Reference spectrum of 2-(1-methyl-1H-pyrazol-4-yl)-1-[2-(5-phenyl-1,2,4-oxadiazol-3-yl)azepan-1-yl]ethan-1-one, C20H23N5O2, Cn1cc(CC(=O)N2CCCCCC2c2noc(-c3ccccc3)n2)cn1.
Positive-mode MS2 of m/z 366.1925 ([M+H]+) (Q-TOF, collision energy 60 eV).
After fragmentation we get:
77.0400 (5, C6H5+), 81.0704 (3, C6H9+), 95.0611 (47, C5H7N2+), 98.0970 (100, C6H12N+), 105.0343 (7, C7H5O+)
